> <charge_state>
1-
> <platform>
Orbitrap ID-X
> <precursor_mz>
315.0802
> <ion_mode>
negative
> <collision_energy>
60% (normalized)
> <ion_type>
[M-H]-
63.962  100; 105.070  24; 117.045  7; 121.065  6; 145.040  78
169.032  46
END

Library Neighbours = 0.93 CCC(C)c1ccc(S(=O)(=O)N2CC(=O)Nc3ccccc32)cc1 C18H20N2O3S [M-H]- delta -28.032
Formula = C16H16N2O3S
Fragments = 169.032 C8H9O2S-; 145.040 C8H5N2O-; 117.045 C7H5N2-; 105.070 C8H9-; 63.962 O2S-
Groups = lactam, aniline nitrogen, sulfonamide, benzene ring
Smiles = Cc1ccc(S(=O)(=O)N2CC(=O)Nc3ccccc32)cc1C
